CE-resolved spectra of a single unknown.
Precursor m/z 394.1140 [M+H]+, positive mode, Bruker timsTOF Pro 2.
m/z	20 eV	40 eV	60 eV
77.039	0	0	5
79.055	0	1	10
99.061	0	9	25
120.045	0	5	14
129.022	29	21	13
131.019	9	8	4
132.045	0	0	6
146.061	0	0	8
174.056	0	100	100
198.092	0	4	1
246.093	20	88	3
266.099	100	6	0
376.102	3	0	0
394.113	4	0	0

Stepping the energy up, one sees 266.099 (C14H14F2NO2+) lose its lead to 174.056 (C10H8NO2+).
{"fragments": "266.099 C14H14F2NO2+, 246.093 C14H13FNO2+, 174.056 C10H8NO2+, 99.061 C6H8F+", "formula": "C19H18ClF2N3O2", "smiles": "O=C(Nc1ccc(Cl)cn1)c1ccccc1NC(=O)C1CCC(F)(F)CC1"}
